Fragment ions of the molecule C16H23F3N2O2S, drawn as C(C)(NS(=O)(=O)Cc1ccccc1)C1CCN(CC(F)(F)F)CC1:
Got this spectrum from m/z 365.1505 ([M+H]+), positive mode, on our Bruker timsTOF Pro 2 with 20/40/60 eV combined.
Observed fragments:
(91.055,100) <C7H7+>;(365.151,57) <C16H24F3N2O2S+>;(194.116,54) <C9H15F3N+>;(126.053,7) <C4H7F3N+>;(138.053,7) <C5H7F3N+>;(301.190,5);(192.100,5) <C9H13F3N+>;(112.038,5) <C3H5F3N+>;(110.022,3) <C3H3F3N+>
CCS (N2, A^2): 171.2
